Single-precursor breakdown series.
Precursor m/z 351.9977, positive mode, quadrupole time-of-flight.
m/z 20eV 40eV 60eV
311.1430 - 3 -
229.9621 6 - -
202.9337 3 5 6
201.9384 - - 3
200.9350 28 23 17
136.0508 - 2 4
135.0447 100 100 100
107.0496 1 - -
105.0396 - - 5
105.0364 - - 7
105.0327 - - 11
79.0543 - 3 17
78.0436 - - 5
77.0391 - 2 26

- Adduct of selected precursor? [M+H]+
- Peak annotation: 200.9350 C7H3BrFO+, 105.0327 C7H5O+, 79.0543 C6H7+, 77.0391 C6H5+
- Empirical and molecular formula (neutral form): C15H11BrFNO3
- SMILES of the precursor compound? O=C(NCc1ccc2c(c1)OCO2)c1ccc(Br)cc1F
